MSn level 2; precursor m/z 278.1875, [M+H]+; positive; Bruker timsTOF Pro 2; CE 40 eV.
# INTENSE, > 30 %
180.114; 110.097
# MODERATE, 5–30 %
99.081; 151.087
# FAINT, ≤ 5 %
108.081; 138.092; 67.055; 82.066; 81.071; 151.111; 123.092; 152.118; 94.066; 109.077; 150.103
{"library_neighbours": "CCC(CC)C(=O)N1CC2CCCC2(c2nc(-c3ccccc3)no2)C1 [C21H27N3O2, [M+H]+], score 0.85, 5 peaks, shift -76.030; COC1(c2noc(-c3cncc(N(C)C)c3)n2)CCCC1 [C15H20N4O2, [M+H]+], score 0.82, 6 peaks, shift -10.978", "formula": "C15H23N3O2", "smiles": "COC1(c2noc(C34CCCN(CC3)C4)n2)CCCC1"}
